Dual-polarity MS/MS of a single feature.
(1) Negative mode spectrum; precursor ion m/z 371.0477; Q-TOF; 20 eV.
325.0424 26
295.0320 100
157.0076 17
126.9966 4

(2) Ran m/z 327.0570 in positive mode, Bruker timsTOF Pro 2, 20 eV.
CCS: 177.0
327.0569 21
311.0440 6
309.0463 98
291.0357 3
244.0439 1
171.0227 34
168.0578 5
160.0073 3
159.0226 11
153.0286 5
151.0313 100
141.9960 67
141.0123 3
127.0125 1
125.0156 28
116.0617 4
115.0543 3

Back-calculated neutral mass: 326.0495 from 371.0477 as [M+HCOO]-; 326.0497 from 327.0570 as [M+H]+.
Best-fit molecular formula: C14H15ClN2O3S. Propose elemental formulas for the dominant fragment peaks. from the [M+H]+ precursor, 309.0463 C14H14ClN2O2S+; 159.0226 C5H7N2O2S+; 151.0313 C9H8Cl+; 141.9960 C5H4NO2S+; 125.0156 C7H6Cl+. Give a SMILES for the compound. O=C(NCC(CO)c1ccc(Cl)cc1)c1csc(CO)n1. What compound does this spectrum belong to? N-[2-(4-chlorophenyl)-3-hydroxypropyl]-2-(hydroxymethyl)-1,3-thiazole-4-carboxamide.
